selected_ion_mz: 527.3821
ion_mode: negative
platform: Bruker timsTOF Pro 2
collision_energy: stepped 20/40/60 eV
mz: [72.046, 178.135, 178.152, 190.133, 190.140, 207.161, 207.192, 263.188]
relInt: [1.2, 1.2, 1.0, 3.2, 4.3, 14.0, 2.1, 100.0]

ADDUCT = [2M-H]-
FORMULA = C14H24N4O
GROUPS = amide, piperidine
SMILES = O=C(CC)N1CCC(Cc2n[nH]c(C(C)C)n2)CC1
NAME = 1-(4-{[5-(propan-2-yl)-1H-1,2,4-triazol-3-yl]methyl}piperidin-1-yl)propan-1-one
